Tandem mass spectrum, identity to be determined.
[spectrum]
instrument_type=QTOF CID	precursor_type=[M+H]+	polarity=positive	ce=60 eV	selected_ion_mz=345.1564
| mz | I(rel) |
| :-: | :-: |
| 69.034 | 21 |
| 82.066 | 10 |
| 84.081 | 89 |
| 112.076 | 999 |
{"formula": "C17H20N4O4", "smiles": "CN(CCN1CCCC1=O)Cc1nc(-c2ccc3c(c2)OCO3)no1"}
